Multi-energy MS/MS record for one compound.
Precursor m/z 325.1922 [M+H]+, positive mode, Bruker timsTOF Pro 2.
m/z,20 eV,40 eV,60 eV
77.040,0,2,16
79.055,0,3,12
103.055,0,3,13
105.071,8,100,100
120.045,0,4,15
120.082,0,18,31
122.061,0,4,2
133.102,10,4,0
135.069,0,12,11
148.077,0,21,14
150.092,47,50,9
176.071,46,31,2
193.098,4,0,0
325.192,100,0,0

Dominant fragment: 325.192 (C20H25N2O2+) at low energy, 105.071 (C8H9+) at high energy.
1. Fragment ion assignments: 176.071 C10H10NO2+, 150.092 C9H12NO+, 148.077 C9H10NO+, 135.069 C8H9NO+, 133.102 C10H13+, 120.082 C8H10N+, 120.045 C7H6NO+, 105.071 C8H9+
2. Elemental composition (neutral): C20H24N2O2
3. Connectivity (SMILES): Cc1ccccc1CC(C)NC(=O)c1ccc2c(c1)N(C)CCO2
